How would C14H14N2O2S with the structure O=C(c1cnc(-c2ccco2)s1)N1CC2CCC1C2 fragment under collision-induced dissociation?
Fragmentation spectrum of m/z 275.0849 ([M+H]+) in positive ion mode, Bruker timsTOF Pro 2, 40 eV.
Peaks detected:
275.0856|100[C14H15N2O2S+] 124.0216|92[C6H6NS+] 152.0166|85[C7H6NOS+] 81.0696|72[C6H9+] 177.9962|67[C8H4NO2S+] 150.0011|65[C7H4NOS+] 79.0539|32[C6H7+] 80.0491|28[C5H6N+] 247.0899|19[C13H15N2OS+] 124.0757|13[C7H10NO+] 207.0221|10[C9H7N2O2S+] 96.0807|8[C6H10N+]
CCS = 161.5
